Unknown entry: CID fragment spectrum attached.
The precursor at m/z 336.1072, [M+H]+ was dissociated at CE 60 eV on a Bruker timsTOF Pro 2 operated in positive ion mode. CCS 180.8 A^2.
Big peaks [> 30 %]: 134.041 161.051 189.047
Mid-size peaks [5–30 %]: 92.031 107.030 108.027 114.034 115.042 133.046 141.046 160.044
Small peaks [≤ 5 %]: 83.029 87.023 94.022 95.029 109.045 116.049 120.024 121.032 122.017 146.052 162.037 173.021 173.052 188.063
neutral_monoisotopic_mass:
335.0994
For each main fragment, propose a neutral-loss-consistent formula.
189.047 C10H6FN2O+; 161.051 C9H6FN2+; 141.046 C6H6FN2O+; 120.024 C7H3FN+; 107.030 C7H4F+
Identify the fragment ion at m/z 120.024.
C7H3FN+
What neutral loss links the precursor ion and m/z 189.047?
C5H7F2N3
Any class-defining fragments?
109.045 = fluorobenzyl
Give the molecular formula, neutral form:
C15H12F3N5O
Structure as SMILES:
n1cccn1-c1ccc(C(=O)Nc2cnn(CC(F)F)c2)cc1F
